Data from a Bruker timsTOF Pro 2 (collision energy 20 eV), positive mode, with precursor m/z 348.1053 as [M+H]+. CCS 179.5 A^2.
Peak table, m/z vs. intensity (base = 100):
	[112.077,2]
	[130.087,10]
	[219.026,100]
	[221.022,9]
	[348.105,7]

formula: C13H21N3O4S2
smiles: CCc1cnc(CCNS(=O)(=O)N2CCC(C(=O)O)CC2)s1
